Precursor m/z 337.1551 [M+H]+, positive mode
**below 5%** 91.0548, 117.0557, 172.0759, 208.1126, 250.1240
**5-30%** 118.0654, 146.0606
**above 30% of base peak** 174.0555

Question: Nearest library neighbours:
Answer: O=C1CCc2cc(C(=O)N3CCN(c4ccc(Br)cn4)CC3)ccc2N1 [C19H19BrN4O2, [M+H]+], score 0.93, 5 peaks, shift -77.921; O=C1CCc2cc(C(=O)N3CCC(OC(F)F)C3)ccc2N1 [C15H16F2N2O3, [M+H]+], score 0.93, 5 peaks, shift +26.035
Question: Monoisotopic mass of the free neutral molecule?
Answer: 336.1474
Question: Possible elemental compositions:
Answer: C20H20N2O3 (+1.3 ppm), C14H21N6O2P (+4.4 ppm), C8H17F5N8O (+9.7 ppm); 53 CHNOPSFCl formulas within 10 ppm
Question: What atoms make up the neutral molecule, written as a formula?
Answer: C20H20N2O3
Question: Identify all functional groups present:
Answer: amide, lactam, benzene ring, morpholine
Question: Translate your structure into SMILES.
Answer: O=C1CCc2cc(C(=O)N3CCOC(c4ccccc4)C3)ccc2N1
Question: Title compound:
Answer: 6-(2-phenylmorpholine-4-carbonyl)-1,2,3,4-tetrahydroquinolin-2-one
Question: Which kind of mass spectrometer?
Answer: Bruker timsTOF Pro 2
Question: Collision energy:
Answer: 40 eV
Question: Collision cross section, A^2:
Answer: 185.6
